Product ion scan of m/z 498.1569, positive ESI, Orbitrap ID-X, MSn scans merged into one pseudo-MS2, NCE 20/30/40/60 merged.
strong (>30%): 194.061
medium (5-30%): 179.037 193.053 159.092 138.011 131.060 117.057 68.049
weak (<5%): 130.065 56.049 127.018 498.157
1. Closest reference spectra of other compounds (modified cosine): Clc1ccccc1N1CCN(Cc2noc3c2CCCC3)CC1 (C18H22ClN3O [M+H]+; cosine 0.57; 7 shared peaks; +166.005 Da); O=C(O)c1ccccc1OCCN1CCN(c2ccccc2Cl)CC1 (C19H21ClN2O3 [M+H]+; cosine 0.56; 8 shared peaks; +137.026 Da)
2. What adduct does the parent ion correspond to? [M+H]+
3. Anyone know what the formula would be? C21H28ClN5O5S
4. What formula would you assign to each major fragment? 193.053 C10H10ClN2+, 179.037 C9H8ClN2+, 159.092 C10H11N2+, 138.011 C7H5ClN+, 131.060 C8H7N2+, 130.065 C9H8N+, 117.057 C8H7N+, 68.049 C4H6N+
5. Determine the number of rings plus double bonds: 10
6. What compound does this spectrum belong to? ETHYL 2-[(3-{[4-(2-CHLOROPHENYL)PIPERAZIN-1-YL]SULFONYL}-1-PROPYL-1H-PYRAZOL-4-YL)FORMAMIDO]ACETATE
7. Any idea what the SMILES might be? N(CC(=O)OCC)C(=O)c1cn(CCC)nc1S(=O)(=O)N1CCN(c2ccccc2Cl)CC1
